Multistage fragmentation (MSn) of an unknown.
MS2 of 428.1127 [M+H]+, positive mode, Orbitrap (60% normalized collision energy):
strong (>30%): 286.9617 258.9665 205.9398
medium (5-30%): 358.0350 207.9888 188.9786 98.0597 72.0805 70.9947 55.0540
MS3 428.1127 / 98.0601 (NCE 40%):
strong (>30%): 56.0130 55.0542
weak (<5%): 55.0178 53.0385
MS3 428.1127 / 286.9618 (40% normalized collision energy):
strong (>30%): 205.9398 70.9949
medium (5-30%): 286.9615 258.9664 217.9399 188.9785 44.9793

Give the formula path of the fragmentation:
C18H26N3O3S3+, minus C13H18N2O2S3 gives C5H8NO+
1. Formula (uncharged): C18H25N3O3S3
2. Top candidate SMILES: CCC(C)(C)NS(=O)(=O)c1cc(-c2nc(C)c(C(=O)N3CCCC3)s2)cs1
3. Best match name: 4-[4-METHYL-5-(PYRROLIDINE-1-CARBONYL)-1,3-THIAZOL-2-YL]-N-(2-METHYLBUTAN-2-YL)THIOPHENE-2-SULFONAMIDE
